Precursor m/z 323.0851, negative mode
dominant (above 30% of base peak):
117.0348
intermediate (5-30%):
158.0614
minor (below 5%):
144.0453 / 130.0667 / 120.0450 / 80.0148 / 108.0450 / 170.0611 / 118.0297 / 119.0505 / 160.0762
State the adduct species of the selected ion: [M-H]-. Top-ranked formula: C15H14F2N2O4. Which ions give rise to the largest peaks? 158.0614 C10H8NO-; 144.0453 C9H6NO-; 130.0667 C9H8N-. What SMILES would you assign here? Cc1nc(-c2ccccc2)oc1C(=O)NC(CC(F)F)C(=O)O. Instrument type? Bruker timsTOF Pro 2. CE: 40 eV. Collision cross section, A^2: 178.2.
